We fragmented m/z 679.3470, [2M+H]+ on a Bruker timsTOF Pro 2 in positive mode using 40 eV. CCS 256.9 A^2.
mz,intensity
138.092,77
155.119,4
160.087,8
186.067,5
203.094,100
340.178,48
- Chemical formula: C18H21N5O2
- Groups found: lactam, urea, benzene ring, pyrazole
- Translate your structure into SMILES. O=C1CC2(NC(=O)Nc3cnn(-c4ccccc4)c3)CCCCC2N1
